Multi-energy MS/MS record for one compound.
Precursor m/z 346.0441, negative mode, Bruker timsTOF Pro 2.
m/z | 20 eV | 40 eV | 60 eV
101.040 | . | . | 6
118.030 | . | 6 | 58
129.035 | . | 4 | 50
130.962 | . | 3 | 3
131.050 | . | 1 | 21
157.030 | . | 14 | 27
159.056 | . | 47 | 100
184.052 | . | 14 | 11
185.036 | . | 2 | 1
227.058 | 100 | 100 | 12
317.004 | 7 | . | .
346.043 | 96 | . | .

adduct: [M-H]-
formula: C14H13N5O2S2
smiles: CCSc1nnc(NC(=O)c2cc(-c3ccccc3O)n[nH]2)s1
